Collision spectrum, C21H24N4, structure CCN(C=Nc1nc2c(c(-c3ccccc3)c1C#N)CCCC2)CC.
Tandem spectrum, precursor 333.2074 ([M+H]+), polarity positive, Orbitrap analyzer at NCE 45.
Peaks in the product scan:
above 30% of base peak: 74.0959 [C4H12N+]; 333.2073 [C21H25N4+]
5-30%: 72.0803 [C4H10N+]; 262.1335 [C17H16N3+]
below 5%: 46.0649 [C2H8N+]; 260.1183 [C17H14N3+]
